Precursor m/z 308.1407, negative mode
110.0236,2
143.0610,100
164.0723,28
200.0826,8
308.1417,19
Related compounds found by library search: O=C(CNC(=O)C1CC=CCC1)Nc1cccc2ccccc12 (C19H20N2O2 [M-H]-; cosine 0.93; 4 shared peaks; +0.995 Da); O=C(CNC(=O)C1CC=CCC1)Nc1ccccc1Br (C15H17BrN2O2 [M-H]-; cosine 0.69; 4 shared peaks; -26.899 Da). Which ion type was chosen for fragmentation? [M-H]-. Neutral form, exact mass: 309.1477. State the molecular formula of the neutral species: C18H19N3O2. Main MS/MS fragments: 200.0826 C11H10N3O-; 164.0723 C9H10NO2-; 143.0610 C9H7N2-. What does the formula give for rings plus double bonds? 11. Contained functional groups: amide, benzene ring, pyridine. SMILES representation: O=C(CNC(=O)C1CC=CCC1)Nc1cccc2cccnc12. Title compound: 2-[(cyclohex-3-en-1-yl)formamido]-N-(quinolin-8-yl)acetamide. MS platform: Bruker timsTOF Pro 2. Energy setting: stepped 20/40/60 eV. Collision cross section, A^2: 176.6.
